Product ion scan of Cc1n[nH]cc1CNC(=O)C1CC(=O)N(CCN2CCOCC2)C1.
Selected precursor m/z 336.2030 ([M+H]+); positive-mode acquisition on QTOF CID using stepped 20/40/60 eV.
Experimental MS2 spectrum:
strong (>30%): 95.061 [C5H7N2+] 155.082 [C7H11N2O2+] 249.135 [C12H17N4O2+] 336.204 [C16H26N5O3+]
medium (5-30%): 82.066 [C5H8N+] 110.061 [C6H8NO+] 167.082 [C8H11N2O2+]
weak (<5%): 112.040 [C5H6NO2+] 114.092 [C6H12NO+] 126.055 [C6H8NO2+] 242.150 [C11H20N3O3+]
Ion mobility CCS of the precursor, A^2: 178.7
